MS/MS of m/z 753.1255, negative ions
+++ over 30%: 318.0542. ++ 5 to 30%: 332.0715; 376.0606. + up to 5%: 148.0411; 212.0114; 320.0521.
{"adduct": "[2M-H]-", "formula": "C18H16ClNO6", "fragments": "318.0542 C16H13ClNO4-", "rdbe": "11", "groups": "carboxylic acid, amide, benzene ring, aryl chloride", "name": "2-(3-{[(8-chloro-2,3-dihydro-1,4-benzodioxin-6-yl)formamido]methyl}phenoxy)acetic acid", "smiles": "O=C(O)COc1cccc(CNC(=O)c2cc(Cl)c3c(c2)OCCO3)c1", "instrument": "Bruker timsTOF Pro 2", "collision_energy": "60 eV", "ccs": "243.8"}
